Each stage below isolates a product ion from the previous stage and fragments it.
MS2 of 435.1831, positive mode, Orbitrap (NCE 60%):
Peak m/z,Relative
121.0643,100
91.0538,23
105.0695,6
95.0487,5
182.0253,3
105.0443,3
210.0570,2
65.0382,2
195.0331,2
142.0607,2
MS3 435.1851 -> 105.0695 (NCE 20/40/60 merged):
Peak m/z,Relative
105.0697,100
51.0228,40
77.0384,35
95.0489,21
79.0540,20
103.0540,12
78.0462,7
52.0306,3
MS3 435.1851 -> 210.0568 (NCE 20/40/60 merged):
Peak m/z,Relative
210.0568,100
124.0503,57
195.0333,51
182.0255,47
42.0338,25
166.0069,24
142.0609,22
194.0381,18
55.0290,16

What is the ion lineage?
C24H27N4O2S+ -(C16H18N4O2S)-> C8H9+
C24H27N4O2S+ -(C16H17O)-> C8H10N4OS+
Adduct: [M+H]+
Formula: C24H26N4O2S
Smiles: CCn1nc(C)c2nc(SCc3cccc(OC)c3)n(CCc3ccccc3)c(=O)c21
